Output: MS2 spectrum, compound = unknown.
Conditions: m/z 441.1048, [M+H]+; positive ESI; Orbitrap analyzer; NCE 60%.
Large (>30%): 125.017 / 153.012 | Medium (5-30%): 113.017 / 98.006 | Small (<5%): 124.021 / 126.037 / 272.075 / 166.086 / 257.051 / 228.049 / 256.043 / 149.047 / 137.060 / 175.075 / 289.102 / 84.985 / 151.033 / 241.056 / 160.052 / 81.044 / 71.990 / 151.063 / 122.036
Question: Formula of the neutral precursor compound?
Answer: C21H20N4O3S2
Question: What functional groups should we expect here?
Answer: amide, methoxy, thioether, benzene ring, thiophene, pyrimidine
Question: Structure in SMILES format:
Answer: c1(OC)cccc(C2CC(c3cccs3)=NN2C(=O)CSc2ncccn2)c1OC
